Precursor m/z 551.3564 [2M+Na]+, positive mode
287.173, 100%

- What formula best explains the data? C15H24N2O2
- Parent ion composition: C30H48N4NaO4+
- Major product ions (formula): 287.173 C15H24N2NaO2+
- MS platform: Bruker timsTOF Pro 2
- Which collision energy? 60 eV
- Collision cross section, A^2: 234.3
